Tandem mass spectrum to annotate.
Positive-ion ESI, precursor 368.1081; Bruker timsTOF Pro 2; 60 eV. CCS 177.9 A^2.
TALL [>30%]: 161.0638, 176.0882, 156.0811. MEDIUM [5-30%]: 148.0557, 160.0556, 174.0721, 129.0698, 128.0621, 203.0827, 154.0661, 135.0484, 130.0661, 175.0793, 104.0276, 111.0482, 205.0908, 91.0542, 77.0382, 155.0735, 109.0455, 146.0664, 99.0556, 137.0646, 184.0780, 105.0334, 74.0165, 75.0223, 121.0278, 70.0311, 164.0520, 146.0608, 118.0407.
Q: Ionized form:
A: [M+H]+
Q: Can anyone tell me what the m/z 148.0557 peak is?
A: C9H7FN+
Q: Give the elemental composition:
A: C16H18FN3O4S
Q: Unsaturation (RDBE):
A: 9
Q: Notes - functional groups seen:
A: amide, lactam, sulfonamide, benzene ring, piperazine
Q: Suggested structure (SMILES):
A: FC1=CCCN(C(=O)c2ccc(S(=O)(=O)N3CCNC(=O)C3)cc2)C1
Q: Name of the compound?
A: 4-[4-(5-fluoro-1,2,3,6-tetrahydropyridine-1-carbonyl)benzenesulfonyl]piperazin-2-one
